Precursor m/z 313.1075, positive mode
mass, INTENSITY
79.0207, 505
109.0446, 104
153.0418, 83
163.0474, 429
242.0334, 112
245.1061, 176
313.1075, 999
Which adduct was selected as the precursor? [M+Na]+
Elemental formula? C14H15FN4O2
Exercise: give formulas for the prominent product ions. 242.0334 C10H6FN3NaO2+, 153.0418 C8H6N2Na+, 109.0446 C7H6F+
Neutral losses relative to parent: C4H9N (pyrrolidine) to 242.0334
Class-specific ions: 109.0446 = fluorobenzyl
Translate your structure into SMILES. O=C(Nc1nc(Cc2ccc(F)cc2)no1)N1CCCC1
Instrument: Orbitrap ID-X
Energy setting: NCE 20%
